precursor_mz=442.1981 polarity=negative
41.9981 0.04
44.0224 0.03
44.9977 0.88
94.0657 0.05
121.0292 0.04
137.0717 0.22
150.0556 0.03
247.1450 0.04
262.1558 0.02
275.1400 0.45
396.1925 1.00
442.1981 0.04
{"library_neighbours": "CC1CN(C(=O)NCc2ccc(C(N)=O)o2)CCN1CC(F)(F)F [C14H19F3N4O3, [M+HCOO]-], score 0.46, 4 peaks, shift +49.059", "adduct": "[M+HCOO]-", "candidate_formulas": "C22H27N3O4 (-0.7 ppm), C23H23N7 (-4.0 ppm), C12H28ClF4N7O (+4.8 ppm), C16H32ClN3O6 (+4.9 ppm); 36 CHNOPSFCl formulas within 5 ppm", "formula": "C22H27N3O4", "diagnostic_ions": "41.9981 = cyanate", "smiles": "Cc1cc(C)c(C(=O)N2CCC(CC(=O)NCc3ccc4c(c3)OCO4)CC2)[nH]1", "name": "N-[(2H-1,3-BENZODIOXOL-5-YL)METHYL]-2-[1-(3,5-DIMETHYL-1H-PYRROLE-2-CARBONYL)PIPERIDIN-4-YL]ACETAMIDE", "instrument": "Orbitrap ID-X, MSn scans merged into one pseudo-MS2", "collision_energy": "stepped or merged NCE 15/20/40/60"}
